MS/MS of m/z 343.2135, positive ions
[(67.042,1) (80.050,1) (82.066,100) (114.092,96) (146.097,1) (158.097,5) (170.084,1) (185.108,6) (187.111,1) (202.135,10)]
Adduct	[M+H]+
Formula	C19H26N4O2
Precursor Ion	C19H27N4O2+
Rdbe	9
Smiles	COC1CC(C(=O)Nc2cnn(-c3cc(C)ccc3C)c2C)N(C)C1
Instrument	Bruker timsTOF Pro 2
Collision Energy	40 eV
Ccs	187.6
